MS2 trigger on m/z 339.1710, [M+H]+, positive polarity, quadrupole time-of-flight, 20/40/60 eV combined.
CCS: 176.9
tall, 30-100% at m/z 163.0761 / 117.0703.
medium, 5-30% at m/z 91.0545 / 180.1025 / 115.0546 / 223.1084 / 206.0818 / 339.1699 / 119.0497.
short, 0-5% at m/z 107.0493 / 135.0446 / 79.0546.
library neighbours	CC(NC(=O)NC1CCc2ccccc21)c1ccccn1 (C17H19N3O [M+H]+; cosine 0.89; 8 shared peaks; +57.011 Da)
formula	C20H22N2O3
smiles	O=C(NCCc1ccc2c(c1)OCCO2)NC1CCc2ccccc21
